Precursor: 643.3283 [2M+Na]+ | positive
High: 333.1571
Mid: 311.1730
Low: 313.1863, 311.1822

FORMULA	C19H22N2O2
PRECURSOR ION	C38H44N4NaO4+
INSTRUMENT	Bruker timsTOF Pro 2
COLLISION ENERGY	20 eV
CCS	268.1
